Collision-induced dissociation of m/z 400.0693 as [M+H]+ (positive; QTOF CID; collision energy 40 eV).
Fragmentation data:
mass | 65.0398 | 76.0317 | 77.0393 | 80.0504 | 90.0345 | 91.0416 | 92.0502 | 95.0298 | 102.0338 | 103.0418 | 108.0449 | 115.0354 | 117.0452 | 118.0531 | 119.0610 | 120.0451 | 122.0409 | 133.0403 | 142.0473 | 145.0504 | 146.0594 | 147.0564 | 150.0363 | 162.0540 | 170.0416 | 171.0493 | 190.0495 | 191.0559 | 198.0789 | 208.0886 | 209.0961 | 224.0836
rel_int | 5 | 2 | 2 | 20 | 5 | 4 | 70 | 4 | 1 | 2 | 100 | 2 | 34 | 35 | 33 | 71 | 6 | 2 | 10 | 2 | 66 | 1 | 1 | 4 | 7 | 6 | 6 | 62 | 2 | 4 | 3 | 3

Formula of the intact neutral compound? C15H12F3N5O3S
Propose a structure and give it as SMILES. O=S(=O)(Nc1ccccc1OCC(F)(F)F)c1cccc(-n2cnnn2)c1
